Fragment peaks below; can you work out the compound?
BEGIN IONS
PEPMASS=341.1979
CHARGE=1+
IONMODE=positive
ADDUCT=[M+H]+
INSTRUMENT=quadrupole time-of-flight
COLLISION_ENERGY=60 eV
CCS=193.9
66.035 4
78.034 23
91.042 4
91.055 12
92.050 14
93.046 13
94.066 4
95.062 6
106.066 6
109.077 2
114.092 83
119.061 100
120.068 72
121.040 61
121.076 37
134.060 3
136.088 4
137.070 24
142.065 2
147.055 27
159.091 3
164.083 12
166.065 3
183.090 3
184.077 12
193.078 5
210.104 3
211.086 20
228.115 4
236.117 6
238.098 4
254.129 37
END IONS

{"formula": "C19H24N4O2", "smiles": "N(CCNC(=O)C(C)C)c1ccc(C(=O)Nc2ccc(C)cc2)cn1", "name": "N-(4-methylphenyl)-6-{[2-(2-methylpropanamido)ethyl]amino}pyridine-3-carboxamide"}
